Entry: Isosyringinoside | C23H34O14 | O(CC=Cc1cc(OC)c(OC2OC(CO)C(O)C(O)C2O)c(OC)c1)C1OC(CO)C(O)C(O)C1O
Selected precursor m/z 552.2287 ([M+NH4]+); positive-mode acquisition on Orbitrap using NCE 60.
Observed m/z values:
strong (>30%): 133.0648 [C9H9O+] 105.0697 161.0598 [C10H9O2+]
medium (5-30%): 115.0541 [C9H7+] 85.0281 [C4H5O2+] 103.0540 [C8H7+] 79.0540
weak (<5%): 118.0412 [C8H6O+] 55.0177 [C3H3O+] 193.0863 [C11H13O3+] 97.0282 [C5H5O2+]
